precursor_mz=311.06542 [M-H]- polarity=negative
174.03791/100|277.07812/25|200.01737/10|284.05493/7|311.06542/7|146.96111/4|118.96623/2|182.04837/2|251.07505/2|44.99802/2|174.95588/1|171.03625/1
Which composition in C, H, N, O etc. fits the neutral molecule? C17H13FN2OS. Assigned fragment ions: 200.01737 C11H6NOS-, 174.03791 C10H8NS-. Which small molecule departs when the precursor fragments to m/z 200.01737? C6H6FN. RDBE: 12. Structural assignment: Nc1sc(-c2ccccc2)cc1C(=O)Nc1ccc(F)cc1. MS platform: Orbitrap ID-X, MSn scans merged into one pseudo-MS2. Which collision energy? stepped or merged NCE 20/30/40/60.
